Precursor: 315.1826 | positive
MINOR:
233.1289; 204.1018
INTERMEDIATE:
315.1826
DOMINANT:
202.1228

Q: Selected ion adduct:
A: [M+H]+
Q: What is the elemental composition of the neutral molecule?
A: C17H22N4O2
Q: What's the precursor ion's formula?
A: C17H23N4O2+
Q: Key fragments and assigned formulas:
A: 202.1228 C13H16NO+
Q: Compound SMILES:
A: C1CCC(Cc2ccccc2)N(C(=O)NCc2nc(C)no2)C1
Q: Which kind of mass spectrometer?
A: Orbitrap ID-X
Q: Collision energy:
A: NCE 15
